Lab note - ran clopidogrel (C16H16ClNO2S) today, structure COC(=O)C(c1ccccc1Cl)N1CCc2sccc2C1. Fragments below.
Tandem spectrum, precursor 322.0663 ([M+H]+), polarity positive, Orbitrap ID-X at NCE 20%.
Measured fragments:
[152.026 2]
[183.021 3]
[184.053 30]
[212.048 100]
[322.067 10]
